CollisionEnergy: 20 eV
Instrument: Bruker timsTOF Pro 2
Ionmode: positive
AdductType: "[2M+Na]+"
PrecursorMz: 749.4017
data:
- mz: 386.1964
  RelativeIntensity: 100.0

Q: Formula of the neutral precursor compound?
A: C21H25N5O
